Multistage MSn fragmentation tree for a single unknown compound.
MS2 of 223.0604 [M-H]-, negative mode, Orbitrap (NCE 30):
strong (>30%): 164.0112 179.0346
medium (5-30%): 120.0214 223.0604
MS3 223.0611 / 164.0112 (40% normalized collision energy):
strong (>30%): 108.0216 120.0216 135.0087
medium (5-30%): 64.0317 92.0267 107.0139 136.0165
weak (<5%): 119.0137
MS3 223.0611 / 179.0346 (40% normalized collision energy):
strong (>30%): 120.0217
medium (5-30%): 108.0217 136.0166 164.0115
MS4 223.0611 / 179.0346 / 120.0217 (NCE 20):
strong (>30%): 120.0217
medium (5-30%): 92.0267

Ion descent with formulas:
C11H11O5-, minus C3H7O gives C8H4O4-
C11H11O5-, minus C2H4O gives C9H7O4-, minus C2H3O2 gives C7H4O2-
Question: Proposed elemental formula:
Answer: C11H12O5
Question: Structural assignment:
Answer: COc1cc(O)c2c(c1)C(O)C(C)OC2=O
